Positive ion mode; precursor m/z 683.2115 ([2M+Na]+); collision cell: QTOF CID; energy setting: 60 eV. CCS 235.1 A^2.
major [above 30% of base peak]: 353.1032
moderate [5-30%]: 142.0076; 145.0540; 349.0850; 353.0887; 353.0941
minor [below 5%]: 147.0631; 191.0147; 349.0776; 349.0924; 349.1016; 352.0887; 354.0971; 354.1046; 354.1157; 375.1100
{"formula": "C14H14F4N4O", "precursor_ion": "C28H28F8N8NaO2+", "rdbe": "8", "smiles": "c1(C(=O)NC(CC)c2nc(C)n[nH]2)cc(C(F)(F)F)ccc1F", "name": "2-fluoro-N-[1-(3-methyl-1H-1,2,4-triazol-5-yl)propyl]-5-(trifluoromethyl)benzamide"}
